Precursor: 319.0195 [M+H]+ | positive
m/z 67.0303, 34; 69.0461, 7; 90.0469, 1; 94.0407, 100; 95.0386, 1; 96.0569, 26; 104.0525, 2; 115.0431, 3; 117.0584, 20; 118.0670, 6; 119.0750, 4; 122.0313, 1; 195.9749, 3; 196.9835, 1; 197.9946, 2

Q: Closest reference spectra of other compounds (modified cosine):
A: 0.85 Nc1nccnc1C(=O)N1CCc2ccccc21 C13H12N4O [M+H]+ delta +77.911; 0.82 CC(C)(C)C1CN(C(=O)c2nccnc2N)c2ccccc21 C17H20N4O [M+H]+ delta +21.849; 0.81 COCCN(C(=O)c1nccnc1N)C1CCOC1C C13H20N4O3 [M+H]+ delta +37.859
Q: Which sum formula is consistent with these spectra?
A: C13H11BrN4O
Q: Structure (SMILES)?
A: Nc1nccnc1C(=O)N1CCc2cc(Br)ccc21
Q: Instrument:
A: Bruker timsTOF Pro 2
Q: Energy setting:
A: 60 eV
Q: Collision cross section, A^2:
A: 168.6
